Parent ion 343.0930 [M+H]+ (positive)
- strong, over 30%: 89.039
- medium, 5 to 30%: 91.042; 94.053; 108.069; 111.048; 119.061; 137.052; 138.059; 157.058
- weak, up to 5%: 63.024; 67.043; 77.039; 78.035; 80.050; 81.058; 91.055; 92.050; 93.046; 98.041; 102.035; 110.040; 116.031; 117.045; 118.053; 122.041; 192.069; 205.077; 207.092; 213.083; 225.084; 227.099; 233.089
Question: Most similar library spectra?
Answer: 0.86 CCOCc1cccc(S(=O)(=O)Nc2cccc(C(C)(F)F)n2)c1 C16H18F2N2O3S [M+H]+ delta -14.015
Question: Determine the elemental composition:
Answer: C15H16F2N2O3S
Question: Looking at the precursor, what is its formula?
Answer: C15H17F2N2O3S+
Question: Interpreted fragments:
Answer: 157.058 C7H7F2N2+; 119.061 C7H7N2+; 89.039 C7H5+
Question: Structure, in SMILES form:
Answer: COCc1ccc(S(=O)(=O)Nc2cccc(C(C)(F)F)n2)cc1
Question: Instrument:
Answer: Bruker timsTOF Pro 2
Question: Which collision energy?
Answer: 60 eV
Question: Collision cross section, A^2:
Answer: 176.9
